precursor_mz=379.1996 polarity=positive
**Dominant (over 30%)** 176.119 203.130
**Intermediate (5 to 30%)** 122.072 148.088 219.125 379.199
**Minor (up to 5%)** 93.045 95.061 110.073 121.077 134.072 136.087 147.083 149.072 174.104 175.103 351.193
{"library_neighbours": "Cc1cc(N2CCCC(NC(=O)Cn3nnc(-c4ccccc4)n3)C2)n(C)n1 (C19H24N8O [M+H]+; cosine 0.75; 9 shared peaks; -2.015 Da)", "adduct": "[M+H]+", "formula": "C19H22N8O", "rdbe": "13", "smiles": "Cc1ccc(N2CCCC(NC(=O)Cn3nnc(-c4ccccc4)n3)C2)nn1", "instrument": "Bruker timsTOF Pro 2", "collision_energy": "20/40/60 eV combined", "ccs": "180.7"}
